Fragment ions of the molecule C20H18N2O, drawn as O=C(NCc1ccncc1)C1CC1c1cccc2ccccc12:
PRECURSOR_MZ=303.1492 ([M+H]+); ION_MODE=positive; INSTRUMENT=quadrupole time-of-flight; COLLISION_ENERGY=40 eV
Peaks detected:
+++ (above 30% of base peak):
177.071 [C14H9+]; 167.086 [C13H11+]; 165.071 [C13H9+]
++ (5-30%):
303.149 [C20H19N2O+]; 232.113; 195.081 [C14H11O+]; 194.073 [C14H10O+]; 176.063 [C14H8+]; 153.070 [C12H9+]; 152.063 [C12H8+]; 141.071 [C11H9+]; 109.076 [C6H9N2+]; 107.061 [C6H7N2+]; 93.058 [C6H7N+]; 92.050 [C6H6N+]; 80.050 [C5H6N+]
